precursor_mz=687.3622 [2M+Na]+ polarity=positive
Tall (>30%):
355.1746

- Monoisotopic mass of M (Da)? 332.1848
- what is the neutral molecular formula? C17H24N4O3
- Instrument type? Bruker timsTOF Pro 2
- Which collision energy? stepped 20/40/60 eV
- CCS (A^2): 251.1
